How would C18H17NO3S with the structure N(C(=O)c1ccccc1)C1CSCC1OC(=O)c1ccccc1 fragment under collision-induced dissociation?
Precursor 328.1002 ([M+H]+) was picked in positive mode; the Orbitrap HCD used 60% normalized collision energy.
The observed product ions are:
MZ | 44.0130 | 77.0383 | 79.0539 | 85.0103 | 95.0488 | 103.0208 | 105.0331 | 122.0597 | 206.0635
INTENSITY | 2 | 3 | 11 | 37 | 19 | 3 | 100 | 8 | 3
annotation | CH2NO+ | C6H5+ | C6H7+ | C4H5S+ | C6H7O+ | C4H7OS+ | C7H5O+ | C7H8NO+ | C11H12NOS+
